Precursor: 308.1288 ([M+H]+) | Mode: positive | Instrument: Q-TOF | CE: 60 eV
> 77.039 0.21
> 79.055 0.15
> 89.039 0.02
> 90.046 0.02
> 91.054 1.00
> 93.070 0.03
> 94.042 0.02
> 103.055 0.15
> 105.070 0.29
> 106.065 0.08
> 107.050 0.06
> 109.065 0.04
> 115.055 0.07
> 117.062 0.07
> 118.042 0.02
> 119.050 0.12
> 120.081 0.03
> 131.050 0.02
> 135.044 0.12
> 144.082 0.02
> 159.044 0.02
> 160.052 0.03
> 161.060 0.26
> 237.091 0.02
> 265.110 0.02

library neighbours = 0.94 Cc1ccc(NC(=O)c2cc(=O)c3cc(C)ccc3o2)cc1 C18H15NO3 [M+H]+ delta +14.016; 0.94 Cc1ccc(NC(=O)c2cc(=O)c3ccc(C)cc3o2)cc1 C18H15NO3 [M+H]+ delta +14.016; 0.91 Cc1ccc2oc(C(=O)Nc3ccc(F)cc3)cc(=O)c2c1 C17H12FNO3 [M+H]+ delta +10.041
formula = C19H17NO3
diagnostic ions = 91.054 = benzyl/tropylium, 77.039 = phenyl
smiles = CCc1ccc(NC(=O)c2cc(=O)c3cc(C)ccc3o2)cc1
